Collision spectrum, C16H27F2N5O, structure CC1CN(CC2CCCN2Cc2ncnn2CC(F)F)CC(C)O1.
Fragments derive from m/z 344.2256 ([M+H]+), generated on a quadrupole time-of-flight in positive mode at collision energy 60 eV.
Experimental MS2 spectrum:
mz 70.0667 intens 4, mz 80.0504 intens 4, mz 81.0581 intens 4, mz 84.0817 intens 15, mz 87.0359 intens 3, mz 94.0658 intens 6, mz 96.0815 intens 100, mz 98.0972 intens 61, mz 110.0967 intens 3, mz 128.1079 intens 15, mz 142.1233 intens 6, mz 146.0532 intens 5
CCS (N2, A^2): 178.0
